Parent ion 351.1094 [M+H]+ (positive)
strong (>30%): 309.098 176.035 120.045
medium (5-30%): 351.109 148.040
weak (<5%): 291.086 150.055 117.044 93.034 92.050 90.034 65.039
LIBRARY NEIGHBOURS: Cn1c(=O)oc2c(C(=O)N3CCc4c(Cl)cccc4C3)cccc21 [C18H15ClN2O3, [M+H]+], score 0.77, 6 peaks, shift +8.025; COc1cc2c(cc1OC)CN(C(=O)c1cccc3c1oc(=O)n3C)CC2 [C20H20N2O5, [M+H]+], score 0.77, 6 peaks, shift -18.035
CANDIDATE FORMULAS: C18H14N4O4 (+1.8 ppm), C16H11FN8O (-5.3 ppm), C18H19FO4S (+9.5 ppm); 102 CHNOPSFCl formulas within 10 ppm
FORMULA: C18H14N4O4
SMILES: Cc1nc(-c2cccc(NC(=O)c3cccc4c3oc(=O)n4C)c2)no1
INSTRUMENT: Bruker timsTOF Pro 2
COLLISION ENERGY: 20/40/60 eV combined
CCS: 184.9
